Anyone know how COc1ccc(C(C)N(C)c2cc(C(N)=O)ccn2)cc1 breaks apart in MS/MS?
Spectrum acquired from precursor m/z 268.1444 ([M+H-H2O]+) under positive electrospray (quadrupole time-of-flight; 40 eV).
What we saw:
77.0388 (3, C6H5+), 78.0339 (100, C5H4N+), 105.0450 (29, C6H5N2+), 106.0288 (24, C6H4NO+), 118.0657 (7, C8H8N+), 120.0811 (14, C8H10N+), 145.0764 (11, C9H9N2+), 149.0718 (23, C8H9N2O+), 175.0873 (11), 207.0900 (2), 225.1028 (10, C14H13N2O+), 250.1349 (4)
